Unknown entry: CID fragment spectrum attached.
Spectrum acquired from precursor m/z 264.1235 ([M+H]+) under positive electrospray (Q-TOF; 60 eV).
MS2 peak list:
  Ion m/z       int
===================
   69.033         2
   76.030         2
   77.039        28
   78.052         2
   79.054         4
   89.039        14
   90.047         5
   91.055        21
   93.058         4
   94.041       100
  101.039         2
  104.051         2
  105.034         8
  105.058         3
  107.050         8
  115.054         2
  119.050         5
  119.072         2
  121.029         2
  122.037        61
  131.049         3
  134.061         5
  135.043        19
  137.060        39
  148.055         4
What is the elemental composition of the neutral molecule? C14H17NO4
Candidate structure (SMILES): COc1cc(CNC(=O)C2CCC2)ccc1C(=O)O
What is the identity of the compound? 4-[(cyclobutylformamido)methyl]-2-methoxybenzoic acid
